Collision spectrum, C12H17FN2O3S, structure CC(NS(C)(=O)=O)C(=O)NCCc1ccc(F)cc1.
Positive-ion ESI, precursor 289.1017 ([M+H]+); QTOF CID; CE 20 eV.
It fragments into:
mz:
103.0548; 106.0323; 122.0276; 123.0611; 140.0876; 211.1248; 243.0968; 289.1027
Height:
4; 7; 74; 100; 76; 7; 5; 49
label:
C8H7+; C3H8NOS+; C3H8NO2S+; C8H8F+; C8H11FN+; C11H16FN2O+; C11H16FN2OS+; C12H18FN2O3S+
Collision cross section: 161.7
